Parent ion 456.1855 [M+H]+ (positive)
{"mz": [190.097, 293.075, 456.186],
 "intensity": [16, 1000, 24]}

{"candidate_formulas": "C26H25N5OS (+0.5 ppm), C23H23F2N5O3 (+2.9 ppm), C20H33ClF2NO4P (-4.7 ppm); 101 CHNOPSFCl formulas within 5 ppm", "formula": "C26H25N5OS", "fragments": "293.075 C17H13N2OS+", "smiles": "Cc1nn(-c2ccccc2)c2c1-c1sc(C(=O)N3CCN(c4ccccn4)CC3)cc1CC2", "name": "1-{8-METHYL-6-PHENYL-4H,5H,6H-THIENO[2,3-E]INDAZOLE-2-CARBONYL}-4-(PYRIDIN-2-YL)PIPERAZINE", "instrument": "Orbitrap ID-X", "collision_energy": "NCE 20"}
